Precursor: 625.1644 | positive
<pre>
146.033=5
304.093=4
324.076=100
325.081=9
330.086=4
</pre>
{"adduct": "[2M+Na]+", "formula": "C14H17ClFNO3", "precursor_ion": "C28H34Cl2F2N2NaO6+", "groups": "amide; phenol; methoxy; benzene ring; piperidine; aryl fluoride; aryl chloride", "smiles": "COC1CN(C(=O)c2cc(F)c(O)c(Cl)c2)CCC1C", "instrument": "Bruker timsTOF Pro 2", "collision_energy": "stepped 20/40/60 eV", "ccs": "242.6"}
